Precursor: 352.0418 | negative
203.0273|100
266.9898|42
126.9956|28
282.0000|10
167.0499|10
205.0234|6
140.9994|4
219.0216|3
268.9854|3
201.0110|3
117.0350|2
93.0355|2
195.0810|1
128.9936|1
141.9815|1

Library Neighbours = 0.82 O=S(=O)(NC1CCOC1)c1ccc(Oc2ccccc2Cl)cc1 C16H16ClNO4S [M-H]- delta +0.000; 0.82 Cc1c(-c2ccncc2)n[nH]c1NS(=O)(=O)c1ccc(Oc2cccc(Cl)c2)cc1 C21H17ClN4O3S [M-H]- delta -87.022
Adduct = [M-H]-
Neutral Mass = 353.0489
Candidate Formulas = C16H16ClNO4S (+0.6 ppm), C10H19F3NO3PS2 (-1.5 ppm), C17H11N3O4S (+5.8 ppm); 121 CHNOPSFCl formulas within 10 ppm
Formula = C16H16ClNO4S
Precursor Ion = C16H15ClNO4S-
Smiles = O=S(=O)(NC1(CO)CC1)c1ccc(Oc2ccccc2)c(Cl)c1
Instrument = Bruker timsTOF Pro 2
Collision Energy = 40 eV
Ccs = 181.5
